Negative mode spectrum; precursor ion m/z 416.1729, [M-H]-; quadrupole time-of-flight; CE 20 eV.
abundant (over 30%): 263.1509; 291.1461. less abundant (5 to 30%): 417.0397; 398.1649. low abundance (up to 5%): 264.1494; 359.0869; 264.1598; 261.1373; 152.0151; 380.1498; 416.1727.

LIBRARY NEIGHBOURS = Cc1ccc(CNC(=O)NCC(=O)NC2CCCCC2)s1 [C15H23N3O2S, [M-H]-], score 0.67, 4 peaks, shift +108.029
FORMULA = C20H24FN5O4
RDBE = 11
GROUPS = amide; tertiary amine; nitro; benzene ring; piperidine; morpholine; pyrazole
SMILES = O=C(c1c[nH]nc1C1CCCN(Cc2c(F)cccc2[N+](=O)[O-])C1)N1CCOCC1
NAME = 4-(3-{1-[(2-fluoro-6-nitrophenyl)methyl]piperidin-3-yl}-1H-pyrazole-4-carbonyl)morpholine
